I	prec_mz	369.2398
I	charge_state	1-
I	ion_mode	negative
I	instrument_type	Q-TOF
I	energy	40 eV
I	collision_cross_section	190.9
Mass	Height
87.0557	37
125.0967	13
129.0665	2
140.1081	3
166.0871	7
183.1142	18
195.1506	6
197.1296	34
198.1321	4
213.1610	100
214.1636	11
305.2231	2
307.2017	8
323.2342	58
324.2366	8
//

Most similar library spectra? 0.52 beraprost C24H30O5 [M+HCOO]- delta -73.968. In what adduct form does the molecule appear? [M+HCOO]-. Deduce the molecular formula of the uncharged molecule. C18H32N2O3. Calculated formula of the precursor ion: C19H33N2O5-. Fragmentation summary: 323.2342 C18H31N2O3-, 307.2017 C17H27N2O3-, 213.1610 C11H21N2O2-, 197.1296 C10H17N2O2-, 183.1142 C9H15N2O2-, 166.0871 C9H12NO2-, 125.0967 C8H13O-, 87.0557 C3H7N2O-. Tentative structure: C1CCCCC1C(C)(O)CNC(=O)CNC(=O)CC1CCCC1. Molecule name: N-(2-cyclohexyl-2-hydroxypropyl)-2-(2-cyclopentylacetamido)acetamide.
